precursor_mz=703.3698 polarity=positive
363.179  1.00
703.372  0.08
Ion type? [2M+Na]+
Which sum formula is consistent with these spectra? C19H24N4O2
Instrument: Bruker timsTOF Pro 2
Collision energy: 20 eV
CCS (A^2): 258.9
